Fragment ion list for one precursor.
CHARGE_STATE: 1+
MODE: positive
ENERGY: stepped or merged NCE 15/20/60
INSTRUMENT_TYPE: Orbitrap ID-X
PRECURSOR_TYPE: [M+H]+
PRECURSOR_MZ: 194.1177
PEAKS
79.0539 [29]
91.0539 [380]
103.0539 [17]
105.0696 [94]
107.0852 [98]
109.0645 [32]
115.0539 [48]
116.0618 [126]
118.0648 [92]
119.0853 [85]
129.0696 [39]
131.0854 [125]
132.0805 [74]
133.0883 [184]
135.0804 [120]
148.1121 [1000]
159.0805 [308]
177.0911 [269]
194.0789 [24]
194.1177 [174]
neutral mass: 193.1103
precursor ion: C11H16NO2+
fragments: 177.0911 C11H13O2+; 159.0805 C11H11O+; 148.1121 C10H14N+; 135.0804 C9H11O+; 133.0883 C9H11N+; 131.0854 C10H11+; 116.0618 C9H8+; 91.0539 C7H7+
neutral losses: H3N (ammonia) to 177.0911; CH2O2 (formic acid (or H2O + CO)) to 148.1121
diagnostic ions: 91.0539 = benzyl/tropylium
formula: C11H15NO2
rdbe: 5
groups: carboxylic acid; primary amine; benzene ring
smiles: Cc1ccc(CC(N)C(=O)O)cc1C
name: 2-amino-3-(3,4-dimethylphenyl)propanoic acid
